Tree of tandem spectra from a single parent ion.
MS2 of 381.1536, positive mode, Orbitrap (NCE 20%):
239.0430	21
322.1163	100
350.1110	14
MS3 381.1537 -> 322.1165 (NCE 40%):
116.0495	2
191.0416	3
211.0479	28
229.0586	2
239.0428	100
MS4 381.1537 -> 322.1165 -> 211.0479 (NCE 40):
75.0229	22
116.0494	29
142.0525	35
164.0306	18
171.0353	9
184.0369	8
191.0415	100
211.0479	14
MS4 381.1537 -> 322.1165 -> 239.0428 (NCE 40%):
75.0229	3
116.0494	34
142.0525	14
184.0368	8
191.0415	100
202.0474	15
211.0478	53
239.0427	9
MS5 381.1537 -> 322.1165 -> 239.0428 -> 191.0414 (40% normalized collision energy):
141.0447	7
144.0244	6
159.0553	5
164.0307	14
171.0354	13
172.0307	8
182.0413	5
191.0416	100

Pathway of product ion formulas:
C18H20F3N4O2+ -(C2H5NO)-> C16H15F3N3O+ -(C6H9NO)-> C10H6F3N2+
C18H20F3N4O2+ -(C2H5NO)-> C16H15F3N3O+ -(C5H9N)-> C11H6F3N2O+ -(CHFO)-> C10H5F2N2+
Which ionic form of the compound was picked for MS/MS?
[M+H]+
Predicted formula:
C18H19F3N4O2
Tentative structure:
CNC(=O)C1(NC(=O)c2cccc(-n3nccc3C(F)(F)F)c2)CCCC1
